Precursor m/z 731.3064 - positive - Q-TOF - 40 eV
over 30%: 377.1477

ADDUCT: [2M+Na]+
FORMULA: C20H22N2O4
FRAGMENTS: 377.1477 C20H22N2NaO4+
